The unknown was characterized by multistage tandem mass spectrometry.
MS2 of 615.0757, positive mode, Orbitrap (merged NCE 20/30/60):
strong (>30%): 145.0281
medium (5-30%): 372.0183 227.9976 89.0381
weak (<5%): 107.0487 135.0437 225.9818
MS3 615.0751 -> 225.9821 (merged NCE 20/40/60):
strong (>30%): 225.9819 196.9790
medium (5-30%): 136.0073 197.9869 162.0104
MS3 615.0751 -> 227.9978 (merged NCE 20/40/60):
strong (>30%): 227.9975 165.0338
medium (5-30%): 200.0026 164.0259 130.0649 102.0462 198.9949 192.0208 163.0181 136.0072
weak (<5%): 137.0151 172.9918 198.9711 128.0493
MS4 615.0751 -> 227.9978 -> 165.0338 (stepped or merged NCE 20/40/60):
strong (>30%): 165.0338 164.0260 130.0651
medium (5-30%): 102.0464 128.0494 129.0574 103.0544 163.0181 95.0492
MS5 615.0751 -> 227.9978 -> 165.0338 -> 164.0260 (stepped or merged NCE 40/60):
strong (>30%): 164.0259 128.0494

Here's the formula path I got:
C29H25Cl2N2O7S+ -(C19H19NO6S)-> C10H6Cl2NO+
C29H25Cl2N2O7S+ -(C19H17NO6S)-> C10H8Cl2NO+ -(CClO)-> C9H8ClN+ -(H)-> C9H7ClN+
ADDUCT	[M+H]+
FORMULA	C29H24Cl2N2O7S
SMILES	CS(=O)(=O)c1cccc(CC(NC(=O)c2c(Cl)cc3c(c2Cl)CCN(C(=O)c2ccc4ccoc4c2)C3)C(=O)O)c1
NAME	Lifitegrast
